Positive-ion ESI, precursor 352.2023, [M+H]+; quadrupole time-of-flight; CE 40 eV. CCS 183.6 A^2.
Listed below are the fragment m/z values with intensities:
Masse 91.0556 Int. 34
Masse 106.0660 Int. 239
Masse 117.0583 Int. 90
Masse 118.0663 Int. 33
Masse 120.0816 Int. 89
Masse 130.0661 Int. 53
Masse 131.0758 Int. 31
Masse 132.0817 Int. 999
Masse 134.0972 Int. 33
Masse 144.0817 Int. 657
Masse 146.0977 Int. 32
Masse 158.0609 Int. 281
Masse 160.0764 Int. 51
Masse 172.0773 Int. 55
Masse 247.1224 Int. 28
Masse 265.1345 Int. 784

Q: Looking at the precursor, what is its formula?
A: C21H26N3O2+
Q: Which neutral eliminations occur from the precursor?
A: C4H9NO (morpholine) to 265.1345
Q: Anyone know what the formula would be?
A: C21H25N3O2
Q: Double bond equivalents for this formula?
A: 11
Q: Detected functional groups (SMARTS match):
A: lactam, tertiary amine, aniline nitrogen, benzene ring, morpholine
Q: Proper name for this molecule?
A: 3-({2-[(morpholin-4-yl)methyl]phenyl}amino)-1-phenylpyrrolidin-2-one
Q: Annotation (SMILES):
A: O=C1C(Nc2ccccc2CN2CCOCC2)CCN1c1ccccc1
